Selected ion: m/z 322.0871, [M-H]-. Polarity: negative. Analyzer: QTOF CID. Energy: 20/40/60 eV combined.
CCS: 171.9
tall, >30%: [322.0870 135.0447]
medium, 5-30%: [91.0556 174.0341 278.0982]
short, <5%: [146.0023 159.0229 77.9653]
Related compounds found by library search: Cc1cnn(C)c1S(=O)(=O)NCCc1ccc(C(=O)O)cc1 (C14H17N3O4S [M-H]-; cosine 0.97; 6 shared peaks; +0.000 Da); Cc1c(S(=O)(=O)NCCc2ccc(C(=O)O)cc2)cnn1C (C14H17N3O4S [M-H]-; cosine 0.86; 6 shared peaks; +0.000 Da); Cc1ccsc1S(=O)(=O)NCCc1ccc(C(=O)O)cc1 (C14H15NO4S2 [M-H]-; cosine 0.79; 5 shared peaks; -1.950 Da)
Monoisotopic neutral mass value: 323.0940
Candidate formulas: C14H17N3O4S (+1.2 ppm), C9H20F3N3O2S2 (-1.6 ppm), C13H19ClFNO5 (+2.5 ppm); 63 CHNOPSFCl formulas within 10 ppm
What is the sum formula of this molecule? C14H17N3O4S
Annotate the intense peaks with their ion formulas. 278.0982 C13H16N3O2S-; 174.0341 C5H8N3O2S-; 146.0023 C3H4N3O2S-; 135.0447 C8H7O2-; 91.0556 C7H7-
Putative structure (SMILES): CCn1nccc1S(=O)(=O)NCCc1ccc(C(=O)O)cc1
